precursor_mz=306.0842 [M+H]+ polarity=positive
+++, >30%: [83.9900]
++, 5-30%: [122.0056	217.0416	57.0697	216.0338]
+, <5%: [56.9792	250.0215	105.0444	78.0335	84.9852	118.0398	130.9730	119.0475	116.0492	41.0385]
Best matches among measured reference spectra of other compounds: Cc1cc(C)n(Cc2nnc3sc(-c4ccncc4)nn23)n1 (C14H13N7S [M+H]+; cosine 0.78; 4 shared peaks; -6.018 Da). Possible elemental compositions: C13H15N5S2 (+0.1 ppm), C14H21Cl2NS (-0.8 ppm), C7H12ClF4N7 (-3.1 ppm); 28 CHNOPSFCl formulas within 5 ppm. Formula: C13H15N5S2. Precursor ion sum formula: C13H16N5S2+. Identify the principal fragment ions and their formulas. 250.0215 C9H8N5S2+, 217.0416 C9H7N5S+, 216.0338 C9H6N5S+, 57.0697 C4H9+. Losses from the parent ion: C4H8 (butene) to 250.0215. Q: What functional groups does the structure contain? thioether, pyridine. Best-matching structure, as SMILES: CC(C)(C)SCc1nnc2sc(-c3cccnc3)nn12. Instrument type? Orbitrap ID-X. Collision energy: NCE 60%.
